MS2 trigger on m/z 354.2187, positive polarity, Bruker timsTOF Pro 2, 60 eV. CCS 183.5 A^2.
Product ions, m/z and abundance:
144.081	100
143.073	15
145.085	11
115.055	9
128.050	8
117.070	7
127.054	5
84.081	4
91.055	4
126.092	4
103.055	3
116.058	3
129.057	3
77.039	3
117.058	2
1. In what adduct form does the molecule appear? [M+H]+
2. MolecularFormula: C21H27N3O2
3. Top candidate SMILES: CC(=O)N(CC1CCCN1C(=O)Cn1c(C)cc2ccccc21)C1CC1
